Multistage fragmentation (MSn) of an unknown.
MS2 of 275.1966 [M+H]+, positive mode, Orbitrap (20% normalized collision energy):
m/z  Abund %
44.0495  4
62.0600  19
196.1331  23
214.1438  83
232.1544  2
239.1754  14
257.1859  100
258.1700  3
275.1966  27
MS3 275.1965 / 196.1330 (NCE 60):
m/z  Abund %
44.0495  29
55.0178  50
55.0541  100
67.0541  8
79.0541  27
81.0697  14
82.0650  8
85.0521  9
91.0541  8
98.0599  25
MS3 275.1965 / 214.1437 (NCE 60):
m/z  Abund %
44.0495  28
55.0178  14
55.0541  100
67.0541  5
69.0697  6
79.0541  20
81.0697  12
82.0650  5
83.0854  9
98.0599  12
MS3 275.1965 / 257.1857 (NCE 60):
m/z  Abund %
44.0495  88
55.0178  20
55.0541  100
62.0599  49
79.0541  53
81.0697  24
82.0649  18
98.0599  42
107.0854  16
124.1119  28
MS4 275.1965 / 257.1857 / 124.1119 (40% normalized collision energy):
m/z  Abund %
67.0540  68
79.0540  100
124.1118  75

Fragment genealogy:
C13H27N2O4+, minus C2H9NO2 gives C11H18NO2+
C13H27N2O4+, minus C2H7NO gives C11H20NO3+
C13H27N2O4+, minus H2O gives C13H25N2O3+, minus C5H11NO3 gives C8H14N+
FORMULA	C13H26N2O4
CLASS	Organonitrogen compounds / Amines
SMILES	O=C(CCCCCCCC(=O)NCCO)NCCO
NAME	Adelmidrol
